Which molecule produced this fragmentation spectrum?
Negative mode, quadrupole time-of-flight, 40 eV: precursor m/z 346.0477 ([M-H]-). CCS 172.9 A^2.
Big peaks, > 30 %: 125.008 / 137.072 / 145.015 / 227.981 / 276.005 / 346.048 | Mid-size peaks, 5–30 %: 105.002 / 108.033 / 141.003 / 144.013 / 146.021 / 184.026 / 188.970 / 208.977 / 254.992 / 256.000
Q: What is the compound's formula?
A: C13H12F3N3O3S
Q: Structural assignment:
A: O=S(=O)(Nc1ccc(F)c(F)c1F)c1cnn(C2CCOC2)c1
